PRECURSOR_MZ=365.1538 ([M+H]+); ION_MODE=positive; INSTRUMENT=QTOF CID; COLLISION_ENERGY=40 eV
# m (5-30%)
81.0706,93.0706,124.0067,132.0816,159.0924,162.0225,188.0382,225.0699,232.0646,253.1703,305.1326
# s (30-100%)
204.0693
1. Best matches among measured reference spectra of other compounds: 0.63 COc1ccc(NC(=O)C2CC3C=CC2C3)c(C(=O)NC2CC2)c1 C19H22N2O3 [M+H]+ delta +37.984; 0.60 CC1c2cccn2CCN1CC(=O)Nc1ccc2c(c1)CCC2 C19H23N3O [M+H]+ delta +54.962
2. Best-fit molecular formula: C18H24N2O4S
3. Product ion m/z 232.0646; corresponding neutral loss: C9H11N
4. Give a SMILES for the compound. C1CN(S(=O)(=O)N2CC3CCC2C(C(=O)OC)C3)Cc2ccccc21
